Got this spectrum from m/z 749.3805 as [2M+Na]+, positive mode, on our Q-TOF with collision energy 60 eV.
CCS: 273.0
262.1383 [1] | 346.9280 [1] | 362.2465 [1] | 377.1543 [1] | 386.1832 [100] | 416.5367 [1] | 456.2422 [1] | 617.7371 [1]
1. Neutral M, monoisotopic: 363.1958
2. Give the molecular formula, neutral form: C19H26FN3O3
